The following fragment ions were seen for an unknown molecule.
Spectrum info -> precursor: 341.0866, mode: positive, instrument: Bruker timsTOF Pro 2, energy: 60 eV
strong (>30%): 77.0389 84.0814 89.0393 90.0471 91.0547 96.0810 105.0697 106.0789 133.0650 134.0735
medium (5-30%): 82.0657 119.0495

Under [M+H]+, neutral M equals 341.0866 - 1.0073 = 340.0793 Da.
Elemental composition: C15H21BrN2O2, +2.0 ppm, RDBE 6.
Breaking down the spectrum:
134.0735 C9H10O+, loss of C6H12BrN2O
133.0650 C9H9O+, loss of C6H13BrN2O
91.0547 C7H7+, loss of C8H15BrN2O2
90.0471 C7H6+, loss of C8H16BrN2O2
84.0814 C5H10N+, loss of C10H12BrNO2; tetrahydropyridinium (piperidine type)
Each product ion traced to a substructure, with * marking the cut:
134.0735 *c1cc(C)ccc1OC(*)C
133.0650 *c1cc(C)ccc1OC(*)C
91.0547 *c1ccc(C)cc1*
90.0471 *c1ccc(C)cc1*
This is 1-(3-aminopiperidin-1-yl)-2-(2-bromo-4-methylphenoxy)propan-1-one (C15H21BrN2O2): Cc1ccc(OC(C)C(=O)N2CCCC(N)C2)c(Br)c1
